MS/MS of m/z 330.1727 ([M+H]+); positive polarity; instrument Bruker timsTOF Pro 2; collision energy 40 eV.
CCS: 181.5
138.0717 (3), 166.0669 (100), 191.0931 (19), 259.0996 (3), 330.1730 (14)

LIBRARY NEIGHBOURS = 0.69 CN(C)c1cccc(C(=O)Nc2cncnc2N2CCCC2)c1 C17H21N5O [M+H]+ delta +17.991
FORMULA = C17H20FN5O
SMILES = CN(C)c1ccc(C(=O)Nc2cncnc2N2CCCC2)c(F)c1
